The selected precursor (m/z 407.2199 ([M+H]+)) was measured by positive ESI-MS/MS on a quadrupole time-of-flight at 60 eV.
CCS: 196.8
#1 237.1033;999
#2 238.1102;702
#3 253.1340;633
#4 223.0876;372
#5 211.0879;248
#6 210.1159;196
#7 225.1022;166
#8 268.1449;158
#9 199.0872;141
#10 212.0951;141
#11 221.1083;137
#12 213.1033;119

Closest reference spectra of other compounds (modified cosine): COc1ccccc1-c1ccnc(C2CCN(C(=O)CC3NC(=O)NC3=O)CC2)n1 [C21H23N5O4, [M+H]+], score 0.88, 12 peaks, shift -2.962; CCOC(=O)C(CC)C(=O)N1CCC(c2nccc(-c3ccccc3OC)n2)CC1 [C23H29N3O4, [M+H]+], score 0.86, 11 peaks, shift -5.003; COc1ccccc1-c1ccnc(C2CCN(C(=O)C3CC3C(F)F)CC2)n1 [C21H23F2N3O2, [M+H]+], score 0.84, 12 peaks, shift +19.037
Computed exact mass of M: 406.2117
Candidate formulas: C22H26N6O2 (+2.2 ppm), C21H31ClN4O2 (-2.3 ppm), C12H32F2N8OS2 (+4.4 ppm); 90 CHNOPSFCl formulas within 10 ppm
Elemental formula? C22H26N6O2
Assign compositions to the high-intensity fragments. 268.1449 C16H18N3O+; 253.1340 C16H17N2O+; 237.1033 C15H13N2O+; 225.1022 C14H13N2O+; 223.0876 C14H11N2O+; 211.0879 C13H11N2O+; 210.1159 C14H14N2+; 199.0872 C12H11N2O+
How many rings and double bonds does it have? 13
Structural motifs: amide, methoxy, benzene ring, piperidine, pyrimidine
Molecular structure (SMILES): COc1ccccc1-c1ccnc(C2CCN(C(=O)CCCc3c[nH]nn3)CC2)n1
Substance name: 1-{4-[4-(2-methoxyphenyl)pyrimidin-2-yl]piperidin-1-yl}-4-(1H-1,2,3-triazol-4-yl)butan-1-one
